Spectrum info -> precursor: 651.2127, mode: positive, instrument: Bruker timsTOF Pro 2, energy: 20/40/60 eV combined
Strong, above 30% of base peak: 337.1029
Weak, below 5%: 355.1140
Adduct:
[2M+Na]+
What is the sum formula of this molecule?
C14H22N2O2S2
